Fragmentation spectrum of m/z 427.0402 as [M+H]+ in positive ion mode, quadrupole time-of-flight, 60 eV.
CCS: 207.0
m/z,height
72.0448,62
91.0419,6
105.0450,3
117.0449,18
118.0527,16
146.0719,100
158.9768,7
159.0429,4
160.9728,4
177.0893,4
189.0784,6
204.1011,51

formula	C17H16Cl2N4O3S
smiles	o1c(-c2ccc(NS(=O)(=O)c3cc(Cl)c(C)c(Cl)c3)cc2)nnc1N(C)C
name	3,5-dichloro-N-{4-[5-(dimethylamino)-1,3,4-oxadiazol-2-yl]phenyl}-4-methylbenzene-1-sulfonamide
